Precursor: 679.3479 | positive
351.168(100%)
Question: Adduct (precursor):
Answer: [2M+Na]+
Question: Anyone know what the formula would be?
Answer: C19H24N2O3
Question: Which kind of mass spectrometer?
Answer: Bruker timsTOF Pro 2
Question: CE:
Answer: 20 eV
Question: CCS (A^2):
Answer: 244.3
